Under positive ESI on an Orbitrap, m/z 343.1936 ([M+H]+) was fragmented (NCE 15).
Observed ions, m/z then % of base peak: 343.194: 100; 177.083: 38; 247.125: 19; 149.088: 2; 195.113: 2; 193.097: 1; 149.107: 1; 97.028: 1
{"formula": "C16H24F2N4O2", "smiles": "CCn1nccc1C1OCCC1C(=O)N1CCN(CC(F)F)CC1"}
